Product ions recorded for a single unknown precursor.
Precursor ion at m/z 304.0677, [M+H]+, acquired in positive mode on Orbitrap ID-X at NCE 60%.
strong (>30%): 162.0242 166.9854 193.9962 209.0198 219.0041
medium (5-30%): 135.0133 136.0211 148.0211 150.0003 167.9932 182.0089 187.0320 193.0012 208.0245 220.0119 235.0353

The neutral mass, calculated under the [M+H]+ assumption, is 304.0677 - 1.0073 = 303.0604 Da.
With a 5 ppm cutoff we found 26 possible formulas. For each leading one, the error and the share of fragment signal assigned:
C12H15ClFN3OS -1.4 ppm, 78%
C13H13N5S2 -2.7 ppm, 98%
C7H12F3N5O3S -2.9 ppm, 95%
C9H10FN5O6 -3.6 ppm, 75%
C8H16F2N3O3PS -4.6 ppm, 39%
Top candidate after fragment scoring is C13H13N5S2 at -2.7 ppm with RDBE 10.
Going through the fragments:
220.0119 C10H8N2S2+, loss of C3H6N3
219.0041 C10H7N2S2+, loss of C3H7N3
209.0198 C9H9N2S2+, loss of C4H5N3
193.9962 C8H6N2S2+, loss of C5H8N3
187.0320 C10H7N2S+, loss of C3H7N3S
166.9854 C7H5NS2+, loss of C6H9N4
162.0242 C8H6N2S+, loss of C5H8N3S
136.0211 C7H6NS+, loss of C6H8N4S
135.0133 C7H5NS+, loss of C6H9N4S
Q: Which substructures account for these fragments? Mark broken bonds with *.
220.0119 *Sc1cccc2sc(N3CC(*)C3)nc12
219.0041 *Sc1cccc2sc(N3CC(*)C3)nc12
193.9962 *N(*)c1nc2c(SC)cccc2s1
187.0320 *c1cccc2sc(N3CC(*)C3)nc12
Formula C13H13N5S2 - structure CSc1cccc2sc(N3CC(n4nccn4)C3)nc12.
